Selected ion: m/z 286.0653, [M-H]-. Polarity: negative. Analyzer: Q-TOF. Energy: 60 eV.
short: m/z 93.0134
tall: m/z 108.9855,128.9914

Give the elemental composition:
C13H15ClFNO3
For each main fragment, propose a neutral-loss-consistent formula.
128.9914 C6H3ClF-, 108.9855 C6H2Cl-
Substructures:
carboxylic acid; amide; benzene ring; aryl fluoride; aryl chloride
What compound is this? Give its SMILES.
CC(C)N(CCC(=O)O)C(=O)c1ccc(Cl)c(F)c1
What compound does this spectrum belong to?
3-[1-(4-chloro-3-fluorophenyl)-N-(propan-2-yl)formamido]propanoic acid
